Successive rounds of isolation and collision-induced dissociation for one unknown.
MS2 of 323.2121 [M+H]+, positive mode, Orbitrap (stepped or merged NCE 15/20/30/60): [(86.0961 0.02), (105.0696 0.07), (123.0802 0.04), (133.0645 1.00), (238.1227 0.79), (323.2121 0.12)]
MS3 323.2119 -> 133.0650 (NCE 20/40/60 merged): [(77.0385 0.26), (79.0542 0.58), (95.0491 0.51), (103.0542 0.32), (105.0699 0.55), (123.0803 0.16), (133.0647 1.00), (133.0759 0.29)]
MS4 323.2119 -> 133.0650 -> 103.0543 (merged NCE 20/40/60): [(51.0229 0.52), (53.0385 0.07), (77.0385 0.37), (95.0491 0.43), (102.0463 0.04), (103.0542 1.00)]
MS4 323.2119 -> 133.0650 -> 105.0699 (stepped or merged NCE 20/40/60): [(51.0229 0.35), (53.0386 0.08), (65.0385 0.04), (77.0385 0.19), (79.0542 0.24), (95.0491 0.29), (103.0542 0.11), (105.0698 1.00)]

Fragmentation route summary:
C21H27N2O+ -(C12H18N2)-> C9H9O+ -(CH2O)-> C8H7+
C21H27N2O+ -(C12H18N2)-> C9H9O+ -(CO)-> C8H9+
{"formula": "C21H26N2O", "smiles": "Cc1ccc(C(=O)Nc2ccc(CN3CCCCC3)cc2)cc1C"}
